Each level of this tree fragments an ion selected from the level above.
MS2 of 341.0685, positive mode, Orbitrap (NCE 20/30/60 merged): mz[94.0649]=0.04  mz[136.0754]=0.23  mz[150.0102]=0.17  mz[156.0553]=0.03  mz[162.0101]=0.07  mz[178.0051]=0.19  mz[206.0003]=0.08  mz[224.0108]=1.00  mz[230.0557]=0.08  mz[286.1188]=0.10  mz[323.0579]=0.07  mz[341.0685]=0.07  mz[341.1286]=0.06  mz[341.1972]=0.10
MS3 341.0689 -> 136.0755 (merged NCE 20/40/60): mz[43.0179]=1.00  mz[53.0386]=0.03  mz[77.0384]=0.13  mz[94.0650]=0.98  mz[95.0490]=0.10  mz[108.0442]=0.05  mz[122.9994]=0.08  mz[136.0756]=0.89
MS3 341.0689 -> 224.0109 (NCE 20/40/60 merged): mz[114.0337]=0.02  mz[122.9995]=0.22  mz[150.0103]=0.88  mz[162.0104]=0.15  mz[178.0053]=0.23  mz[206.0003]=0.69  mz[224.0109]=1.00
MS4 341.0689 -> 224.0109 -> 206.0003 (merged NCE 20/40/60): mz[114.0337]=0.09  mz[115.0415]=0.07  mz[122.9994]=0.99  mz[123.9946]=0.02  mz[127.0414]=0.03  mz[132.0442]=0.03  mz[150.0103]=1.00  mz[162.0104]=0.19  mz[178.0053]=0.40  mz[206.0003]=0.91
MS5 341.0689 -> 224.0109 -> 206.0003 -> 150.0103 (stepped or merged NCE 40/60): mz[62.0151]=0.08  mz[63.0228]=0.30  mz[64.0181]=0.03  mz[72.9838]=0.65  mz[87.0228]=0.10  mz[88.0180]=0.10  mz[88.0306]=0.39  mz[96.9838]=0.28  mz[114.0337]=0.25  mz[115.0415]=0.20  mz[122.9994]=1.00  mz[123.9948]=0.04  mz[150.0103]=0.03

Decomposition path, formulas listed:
C18H14ClN2O3+ -(C10H4ClNO2)-> C8H10NO+
Precursor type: [M+H]+
Neutral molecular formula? C18H13ClN2O3
What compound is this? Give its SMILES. CC(=O)c1ccc(NC(=O)c2c[nH]c3ccc(Cl)cc3c2=O)cc1
